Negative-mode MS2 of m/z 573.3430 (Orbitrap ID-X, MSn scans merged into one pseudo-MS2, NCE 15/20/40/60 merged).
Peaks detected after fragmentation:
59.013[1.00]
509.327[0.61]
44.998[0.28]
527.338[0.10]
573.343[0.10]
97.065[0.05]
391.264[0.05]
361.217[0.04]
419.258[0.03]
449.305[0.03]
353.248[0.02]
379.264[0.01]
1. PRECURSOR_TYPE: [M+HCOO]-
2. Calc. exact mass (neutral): 528.3451
3. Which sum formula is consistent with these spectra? C32H48O6
4. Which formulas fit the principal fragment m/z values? 509.327 C32H45O5-, 59.013 C2H3O2-, 44.998 CHO2-
5. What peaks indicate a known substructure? 59.013 = acetate or sugar cross-ring ion
6. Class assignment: Prenol lipids
7. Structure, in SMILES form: CC(=O)OC(CC(C)C1=C2CC(O)C3C4(C)CCC(=O)C(C)(C)C4CCC3(C)C2(C)CC1=O)C1OC1(C)C
8. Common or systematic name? Alisol C monoacetate
9. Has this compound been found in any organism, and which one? Alisma plantago-aquatica
